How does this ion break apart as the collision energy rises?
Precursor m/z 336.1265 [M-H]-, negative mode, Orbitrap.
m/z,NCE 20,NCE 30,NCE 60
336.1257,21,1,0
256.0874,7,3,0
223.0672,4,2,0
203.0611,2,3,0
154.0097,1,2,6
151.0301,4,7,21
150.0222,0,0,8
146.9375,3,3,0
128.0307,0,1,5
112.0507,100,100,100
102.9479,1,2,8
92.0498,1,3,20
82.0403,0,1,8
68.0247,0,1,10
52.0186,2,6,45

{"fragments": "112.0507 C4H6N3O-; 52.0186 C3H2N-", "formula": "C15H17F2N5O2", "smiles": "c1ccc(F)c(NC(=O)N2CCC(n3cc(COC)nn3)C2)c1F"}
